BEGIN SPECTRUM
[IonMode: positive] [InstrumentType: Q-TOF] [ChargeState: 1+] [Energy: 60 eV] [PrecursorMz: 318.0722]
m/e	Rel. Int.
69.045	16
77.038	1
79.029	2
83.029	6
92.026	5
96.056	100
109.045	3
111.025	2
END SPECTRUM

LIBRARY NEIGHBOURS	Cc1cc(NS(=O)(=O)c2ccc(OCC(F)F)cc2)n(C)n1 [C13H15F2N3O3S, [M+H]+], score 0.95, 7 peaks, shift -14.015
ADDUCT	[M+H]+
CANDIDATE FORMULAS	C12H13F2N3O3S (+1.1 ppm), C15H12FN3O2S (+4.7 ppm), C10H10F3N7S (-6.7 ppm), C11H16Cl2F3N3 (-7.6 ppm), C13H12N5O3P (-9.0 ppm); 67 CHNOPSFCl formulas within 10 ppm
FORMULA	C12H13F2N3O3S
PRECURSOR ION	C12H14F2N3O3S+
RDBE	7
SMILES	Cn1nccc1NS(=O)(=O)c1ccc(OCC(F)F)cc1
NAME	4-(2,2-difluoroethoxy)-N-(1-methyl-1H-pyrazol-5-yl)benzene-1-sulfonamide
